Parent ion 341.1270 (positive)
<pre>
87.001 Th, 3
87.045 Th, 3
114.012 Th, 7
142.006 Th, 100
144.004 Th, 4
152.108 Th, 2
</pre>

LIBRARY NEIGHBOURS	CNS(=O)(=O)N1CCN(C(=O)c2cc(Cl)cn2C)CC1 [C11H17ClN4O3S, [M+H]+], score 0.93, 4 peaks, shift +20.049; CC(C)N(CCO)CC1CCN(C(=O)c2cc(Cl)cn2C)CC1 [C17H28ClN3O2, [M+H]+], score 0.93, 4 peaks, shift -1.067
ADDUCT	[M+H]+
NEUTRAL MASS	340.1190
FORMULA	C16H21ClN2O4
FRAGMENTS	142.006 C6H5ClNO+; 114.012 C5H5ClN+; 87.045 C4H7O2+
SMILES	Cn1cc(Cl)cc1C(=O)N1CCC(C2CCC(C(=O)O)O2)CC1
NAME	(2R,5S)-5-[1-(4-chloro-1-methyl-1H-pyrrole-2-carbonyl)piperidin-4-yl]oxolane-2-carboxylic acid
INSTRUMENT	Bruker timsTOF Pro 2
COLLISION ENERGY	40 eV
CCS	244.9
